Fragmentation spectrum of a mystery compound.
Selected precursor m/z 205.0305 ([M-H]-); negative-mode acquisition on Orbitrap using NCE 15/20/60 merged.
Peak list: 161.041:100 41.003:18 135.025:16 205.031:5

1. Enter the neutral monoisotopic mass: 206.0379
2. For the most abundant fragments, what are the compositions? 161.041 C10H6FO-
3. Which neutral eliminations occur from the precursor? CO2 (carbon dioxide) to 161.041
4. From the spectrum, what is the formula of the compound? C11H7FO3
5. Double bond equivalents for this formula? 8
6. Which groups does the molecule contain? carboxylic acid; benzene ring; furan; aryl fluoride
7. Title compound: 3-(4-fluorophenyl)furan-2-carboxylic acid
8. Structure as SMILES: c1(-c2ccoc2C(=O)O)ccc(F)cc1
